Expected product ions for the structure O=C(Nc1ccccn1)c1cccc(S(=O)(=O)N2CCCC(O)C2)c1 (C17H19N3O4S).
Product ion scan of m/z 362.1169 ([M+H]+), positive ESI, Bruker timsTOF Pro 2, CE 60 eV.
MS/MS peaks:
# MAJOR, >30%
77.0393 78.0348 104.0259 105.0341 115.0547 121.0286 121.0401 180.0686
CCS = 182.4
